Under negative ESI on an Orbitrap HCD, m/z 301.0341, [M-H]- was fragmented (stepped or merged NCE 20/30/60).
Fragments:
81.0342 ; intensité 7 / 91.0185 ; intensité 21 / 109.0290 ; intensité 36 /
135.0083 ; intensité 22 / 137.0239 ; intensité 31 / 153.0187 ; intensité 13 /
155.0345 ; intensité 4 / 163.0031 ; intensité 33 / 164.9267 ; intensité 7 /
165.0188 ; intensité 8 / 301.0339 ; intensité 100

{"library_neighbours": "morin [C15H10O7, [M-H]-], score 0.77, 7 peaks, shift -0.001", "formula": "C15H10O7", "precursor_ion": "C15H9O7-", "fragments": "109.0290 C6H5O2-; 91.0185 C6H3O-; 81.0342 C5H5O-", "class": "Phenylpropanoids and polyketides > Flavonoids > Flavones", "np_class": "Shikimates and Phenylpropanoids > Flavonoids > Flavonols", "smiles": "c1cc(O)cc2oc(-c3cc(O)c(O)c(O)c3)c(O)c(=O)c12", "name": "Robinetin", "reported_from": "Robinia pseudoacacia, Intsia palembanica, among others"}
